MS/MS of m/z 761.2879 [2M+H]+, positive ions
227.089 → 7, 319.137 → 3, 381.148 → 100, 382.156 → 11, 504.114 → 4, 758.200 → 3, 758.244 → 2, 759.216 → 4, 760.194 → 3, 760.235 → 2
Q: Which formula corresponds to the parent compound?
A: C19H17FN6O2
Q: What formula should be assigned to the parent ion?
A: C38H35F2N12O4+
Q: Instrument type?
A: Bruker timsTOF Pro 2
Q: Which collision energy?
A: 20 eV
Q: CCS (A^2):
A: 251.8
